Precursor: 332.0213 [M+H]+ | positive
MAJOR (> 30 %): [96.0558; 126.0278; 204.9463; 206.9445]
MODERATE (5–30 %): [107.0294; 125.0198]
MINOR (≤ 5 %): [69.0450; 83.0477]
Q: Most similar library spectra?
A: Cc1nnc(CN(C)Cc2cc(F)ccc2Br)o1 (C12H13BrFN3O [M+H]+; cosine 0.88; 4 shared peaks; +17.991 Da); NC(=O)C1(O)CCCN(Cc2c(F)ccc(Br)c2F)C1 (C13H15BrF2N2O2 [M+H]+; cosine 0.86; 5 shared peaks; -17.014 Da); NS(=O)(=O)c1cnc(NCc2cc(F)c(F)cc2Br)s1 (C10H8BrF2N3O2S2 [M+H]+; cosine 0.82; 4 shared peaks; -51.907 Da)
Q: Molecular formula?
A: C12H12BrF2N3O
Q: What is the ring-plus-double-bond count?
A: 7
Q: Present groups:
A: alcohol; benzene ring; pyrazole; aryl fluoride; aryl bromide
Q: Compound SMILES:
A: OCCn1ccc(NCc2c(F)cc(Br)cc2F)n1
Q: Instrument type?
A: Bruker timsTOF Pro 2
Q: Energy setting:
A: 60 eV
Q: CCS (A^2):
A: 162.2
